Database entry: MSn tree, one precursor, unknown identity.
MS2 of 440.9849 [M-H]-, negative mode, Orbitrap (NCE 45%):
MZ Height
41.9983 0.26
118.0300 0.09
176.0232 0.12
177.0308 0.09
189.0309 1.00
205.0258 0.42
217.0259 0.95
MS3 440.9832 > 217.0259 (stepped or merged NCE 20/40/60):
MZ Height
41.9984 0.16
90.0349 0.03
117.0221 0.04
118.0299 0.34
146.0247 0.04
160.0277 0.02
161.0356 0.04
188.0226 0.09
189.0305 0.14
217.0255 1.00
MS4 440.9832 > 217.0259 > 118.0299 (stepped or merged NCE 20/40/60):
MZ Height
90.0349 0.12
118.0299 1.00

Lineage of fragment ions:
C18H10BrN4O5- -(C8H5BrN2O)-> C10H5N2O4-
formula: C18H11BrN4O5
smiles: O=c1[nH]c2cc3c(cc2c(=O)n1Cc1nc(-c2ccc(Br)cc2)no1)OCO3
